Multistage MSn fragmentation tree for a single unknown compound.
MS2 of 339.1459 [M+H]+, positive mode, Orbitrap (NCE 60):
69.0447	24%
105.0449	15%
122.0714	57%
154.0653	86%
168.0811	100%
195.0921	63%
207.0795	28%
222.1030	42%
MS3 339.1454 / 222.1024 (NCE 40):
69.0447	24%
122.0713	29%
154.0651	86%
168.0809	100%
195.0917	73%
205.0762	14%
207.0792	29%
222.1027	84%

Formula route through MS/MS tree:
C18H19N4O3+, minus C4H7NO3 gives C14H12N3+
Formula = C18H18N4O3
Smiles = O=C(O)CCC(=O)N1CCc2[nH]cnc2C1c1cccc2[nH]ccc12
